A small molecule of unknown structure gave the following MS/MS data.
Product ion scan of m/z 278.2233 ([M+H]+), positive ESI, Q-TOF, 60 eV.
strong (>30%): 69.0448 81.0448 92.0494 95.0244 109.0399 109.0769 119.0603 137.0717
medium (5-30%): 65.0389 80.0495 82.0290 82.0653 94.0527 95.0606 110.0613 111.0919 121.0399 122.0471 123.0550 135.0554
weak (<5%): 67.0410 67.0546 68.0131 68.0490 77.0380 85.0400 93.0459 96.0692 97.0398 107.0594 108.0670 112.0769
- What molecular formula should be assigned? C16H27N3O
- Report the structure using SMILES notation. CC(C)CCn1ncc(C(=O)NCC2CC2)c1C(C)C
- Which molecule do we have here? N-(cyclopropylmethyl)-1-(3-methylbutyl)-5-(propan-2-yl)-1H-pyrazole-4-carboxamide
